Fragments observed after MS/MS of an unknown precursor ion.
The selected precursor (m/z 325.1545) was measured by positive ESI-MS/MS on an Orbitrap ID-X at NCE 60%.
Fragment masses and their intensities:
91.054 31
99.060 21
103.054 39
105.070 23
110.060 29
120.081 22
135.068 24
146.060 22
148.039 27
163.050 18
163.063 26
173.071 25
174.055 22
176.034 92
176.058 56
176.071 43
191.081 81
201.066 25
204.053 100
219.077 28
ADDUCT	[M+H]+
FORMULA	C19H20N2O3
SMILES	COc1ccc2c(c1OC)C(C)=NC(Cc1ccccc1)C(=O)N2
